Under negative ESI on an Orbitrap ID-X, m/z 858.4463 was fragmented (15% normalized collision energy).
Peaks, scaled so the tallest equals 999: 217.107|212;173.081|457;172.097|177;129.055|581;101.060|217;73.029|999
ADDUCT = [M+HCOO]-
FORMULA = C41H67NO15
NP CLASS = Polyketides; Macrolides; Erythromycins
SMILES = CCC(=O)OC1CC(=O)OC(C)CC=CC=CC(O)C(C)CC(CC=O)C(OC2OC(C)C(OC3CC(C)(O)C(OC(=O)CC)C(C)O3)C(N(C)C)C2O)C1OC
NAME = Midecamycin
MAIN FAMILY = Streptomycetaceae
